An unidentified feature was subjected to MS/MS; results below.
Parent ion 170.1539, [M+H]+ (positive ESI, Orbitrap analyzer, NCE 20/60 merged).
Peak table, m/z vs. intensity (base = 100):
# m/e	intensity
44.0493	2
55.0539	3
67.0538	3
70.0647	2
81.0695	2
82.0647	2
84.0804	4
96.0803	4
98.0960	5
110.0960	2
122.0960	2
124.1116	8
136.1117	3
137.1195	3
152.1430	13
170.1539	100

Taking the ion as [M+H]+, the neutral mass is 170.1539 - 1.0073 = 169.1466 Da.
Only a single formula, C10H19NO, lies within 5 ppm of the measured mass (-0.2 ppm, RDBE 2).
Can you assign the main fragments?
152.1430 C10H18N+, loss of water (H2O)
137.1195 C9H15N+, loss of CH5O
136.1117 C9H14N+, loss of CH6O
124.1116 C8H14N+, loss of C2H6O
98.0960 C6H12N+, loss of C4H8O
96.0803 C6H10N+, loss of C4H10O
84.0804 C5H10N+, loss of C5H10O; tetrahydropyridinium (piperidine type)
On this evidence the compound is Lupinine (C10H19NO), SMILES OCC1CCCN2CCCCC12.
Identify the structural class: Alkaloids and derivatives > Lupin alkaloids
